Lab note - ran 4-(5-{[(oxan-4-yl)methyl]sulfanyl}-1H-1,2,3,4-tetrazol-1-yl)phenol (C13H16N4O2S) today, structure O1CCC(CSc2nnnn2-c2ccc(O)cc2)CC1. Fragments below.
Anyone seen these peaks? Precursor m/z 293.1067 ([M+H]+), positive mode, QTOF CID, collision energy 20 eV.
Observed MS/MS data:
Strong [>30%]:
167.0280 99.0808 [C6H11O+] 131.0530 [C6H11OS+]
Medium [5-30%]:
293.1070 [C13H17N4O2S+] 81.0699 [C6H9+] 69.0699 [C5H9+] 133.0431 265.1016
Ion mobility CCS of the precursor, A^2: 164.3
